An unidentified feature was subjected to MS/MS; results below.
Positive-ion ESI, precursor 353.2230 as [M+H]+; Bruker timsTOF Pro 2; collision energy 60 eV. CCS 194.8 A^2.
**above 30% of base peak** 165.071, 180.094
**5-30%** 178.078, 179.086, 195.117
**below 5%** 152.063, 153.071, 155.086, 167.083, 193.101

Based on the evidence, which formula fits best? C22H28N2O2. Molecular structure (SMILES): Cc1cccc(C(NC(=O)N2CCC(CO)CC2)c2cccc(C)c2)c1.
